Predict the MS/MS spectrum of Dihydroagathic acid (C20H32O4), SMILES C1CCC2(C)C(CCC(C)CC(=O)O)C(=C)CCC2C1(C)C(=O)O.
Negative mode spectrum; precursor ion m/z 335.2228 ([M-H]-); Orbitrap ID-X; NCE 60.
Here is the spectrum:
mz,intensity
335.221,100
44.998,22
317.210,21
275.199,18
205.124,9
